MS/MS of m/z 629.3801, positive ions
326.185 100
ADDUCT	[2M+Na]+
NEUTRAL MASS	303.1947
FORMULA	C17H25N3O2
FRAGMENTS	326.185 C17H25N3NaO2+
INSTRUMENT	Bruker timsTOF Pro 2
COLLISION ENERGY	20/40/60 eV combined
CCS	258.4
